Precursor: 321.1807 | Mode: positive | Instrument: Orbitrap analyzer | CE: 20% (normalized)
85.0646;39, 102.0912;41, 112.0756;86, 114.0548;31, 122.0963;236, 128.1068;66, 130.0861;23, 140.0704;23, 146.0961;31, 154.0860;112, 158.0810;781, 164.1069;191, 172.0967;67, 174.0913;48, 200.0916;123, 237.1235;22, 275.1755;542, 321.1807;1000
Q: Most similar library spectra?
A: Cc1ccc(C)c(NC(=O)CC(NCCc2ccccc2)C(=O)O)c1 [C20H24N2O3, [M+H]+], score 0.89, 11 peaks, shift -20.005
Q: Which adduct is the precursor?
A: [M+H]+
Q: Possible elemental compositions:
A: C17H24N2O4 (-0.6 ppm), C12H25ClN6O2 (+2.1 ppm), C18H25FN2S (+3.7 ppm); 14 CHNOPSFCl formulas within 5 ppm
Q: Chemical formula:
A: C17H24N2O4
Q: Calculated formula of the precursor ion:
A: C17H25N2O4+
Q: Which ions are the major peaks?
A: 275.1755 C16H23N2O2+, 158.0810 C7H12NO3+, 122.0963 C8H12N+
Q: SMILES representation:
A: CCc1ccccc1NC(=O)CC(NCC1CCCO1)C(=O)O
Q: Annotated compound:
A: 4-(2-ethylanilino)-4-oxo-2-(oxolan-2-ylmethylamino)butanoic acid
